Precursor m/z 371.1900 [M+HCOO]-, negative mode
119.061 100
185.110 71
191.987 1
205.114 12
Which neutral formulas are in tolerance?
C16H24F2N4O (-0.1 ppm), C15H29ClF2N2O (-5.7 ppm), C14H26N6OS (+8.9 ppm); 27 CHNOPSFCl formulas within 10 ppm
Determine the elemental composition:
C16H24F2N4O
Precursor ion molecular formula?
C17H25F2N4O3-
Write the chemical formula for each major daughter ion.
185.110 C9H14FN2O-; 119.061 C7H7N2-
Sum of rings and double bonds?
6
Tentative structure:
C1CC(F)(F)CCC1CCNC(=O)NC1CCc2cn[nH]c2C1
Which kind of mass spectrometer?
Bruker timsTOF Pro 2
Energy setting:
40 eV
Collision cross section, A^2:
190.5
